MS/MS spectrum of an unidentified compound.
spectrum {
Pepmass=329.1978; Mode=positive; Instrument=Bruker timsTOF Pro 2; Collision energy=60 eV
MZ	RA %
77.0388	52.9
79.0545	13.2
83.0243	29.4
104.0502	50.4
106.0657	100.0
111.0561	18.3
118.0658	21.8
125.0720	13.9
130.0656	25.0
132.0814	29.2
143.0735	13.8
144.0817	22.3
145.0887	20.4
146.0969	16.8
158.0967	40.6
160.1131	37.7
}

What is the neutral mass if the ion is [M+H]+? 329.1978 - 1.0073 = 328.1905 Da.
29 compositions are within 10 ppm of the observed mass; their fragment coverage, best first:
C18H24N4O2 +1.8 ppm, 100%
C11H21FN10O +6.5 ppm, 100%
C11H24N10S -0.3 ppm, 88%
C13H22F2N8 -9.2 ppm, 88%
C16H23F3N4 +9.3 ppm, 88%
Rather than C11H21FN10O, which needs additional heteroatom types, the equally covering C18H24N4O2 is selected (+1.8 ppm, RDBE 9).
MS2 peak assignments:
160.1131 C11H14N+, loss of C7H11N3O2
158.0967 C11H12N+, loss of C7H13N3O2
144.0817 C10H10N+, loss of C8H15N3O2
132.0814 C9H10N+, loss of C9H15N3O2
130.0656 C9H8N+, loss of C9H17N3O2
106.0657 C7H8N+, loss of C11H17N3O2
104.0502 C7H6N+, loss of C11H19N3O2
83.0243 C3H3N2O+, loss of C15H22N2O
77.0388 C6H5+, loss of C12H20N4O2; phenyl
Fragment-to-structure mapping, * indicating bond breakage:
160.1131 *CC1CCN(c2ccccc2)C1
158.0967 *CC1CCN(c2ccccc2)C1
144.0817 *C1CCN(c2ccccc2)C1
132.0814 *CCN(C*)c1ccccc1
Output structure Cc1noc(CCCC(=O)NCC2CCN(c3ccccc3)C2)n1, formula C18H24N4O2.
